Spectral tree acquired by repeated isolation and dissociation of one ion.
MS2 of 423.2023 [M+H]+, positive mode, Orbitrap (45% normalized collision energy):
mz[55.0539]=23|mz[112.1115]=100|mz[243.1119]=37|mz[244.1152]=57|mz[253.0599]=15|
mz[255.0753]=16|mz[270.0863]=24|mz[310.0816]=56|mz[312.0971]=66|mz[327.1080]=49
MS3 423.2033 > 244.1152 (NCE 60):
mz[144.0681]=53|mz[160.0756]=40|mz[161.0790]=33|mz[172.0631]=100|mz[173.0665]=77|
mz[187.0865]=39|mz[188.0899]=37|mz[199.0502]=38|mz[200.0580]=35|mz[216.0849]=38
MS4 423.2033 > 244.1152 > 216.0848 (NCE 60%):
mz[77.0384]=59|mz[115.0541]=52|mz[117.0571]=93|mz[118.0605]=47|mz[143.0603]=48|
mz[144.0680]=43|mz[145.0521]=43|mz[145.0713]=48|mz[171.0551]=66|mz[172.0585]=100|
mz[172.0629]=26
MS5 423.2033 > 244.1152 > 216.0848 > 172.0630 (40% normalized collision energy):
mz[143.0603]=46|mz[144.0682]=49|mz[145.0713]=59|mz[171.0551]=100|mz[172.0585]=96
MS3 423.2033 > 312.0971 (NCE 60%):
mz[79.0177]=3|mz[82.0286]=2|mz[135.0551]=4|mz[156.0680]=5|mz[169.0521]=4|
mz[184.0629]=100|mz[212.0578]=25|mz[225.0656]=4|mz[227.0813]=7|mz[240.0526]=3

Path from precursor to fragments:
C23H27N4O4+ -(C7H13N)-> C16H14N3O4+
{"formula": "C23H26N4O4", "name": "N-CYCLOHEPTYL-1-(4-METHOXYPHENYL)-3-METHYL-2,4-DIOXO-1H,2H,3H,4H-PYRIDO[2,3-D]PYRIMIDINE-6-CARBOXAMIDE", "smiles": "COc1ccc(-n2c(=O)n(C)c(=O)c3cc(C(=O)NC4CCCCCC4)cnc32)cc1"}
